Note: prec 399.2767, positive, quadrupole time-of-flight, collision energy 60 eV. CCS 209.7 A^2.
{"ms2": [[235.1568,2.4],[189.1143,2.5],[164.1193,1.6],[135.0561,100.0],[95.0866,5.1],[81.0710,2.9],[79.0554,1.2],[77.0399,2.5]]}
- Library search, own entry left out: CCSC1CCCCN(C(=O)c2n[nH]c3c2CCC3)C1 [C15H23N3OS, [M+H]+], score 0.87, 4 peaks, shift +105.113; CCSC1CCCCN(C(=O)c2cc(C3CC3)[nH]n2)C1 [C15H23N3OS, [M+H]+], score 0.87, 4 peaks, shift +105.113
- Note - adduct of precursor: [M+H]+
- What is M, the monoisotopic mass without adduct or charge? 398.2682
- Possible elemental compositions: C21H39N2O3P (-1.0 ppm), C23H34N4O2 (+3.1 ppm), C15H38N6O4S (+4.8 ppm); 39 CHNOPSFCl formulas within 10 ppm
- Molecular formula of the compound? C23H34N4O2
- Major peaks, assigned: 135.0561 C7H7N2O+; 95.0866 C7H11+
- Product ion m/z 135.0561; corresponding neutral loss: C16H28N2O
- What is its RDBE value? 9
- SMILES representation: CN(C(=O)C1CCC(C2CCC2)CC1)C1CCN(C(=O)c2cc3n(n2)CCC3)C1
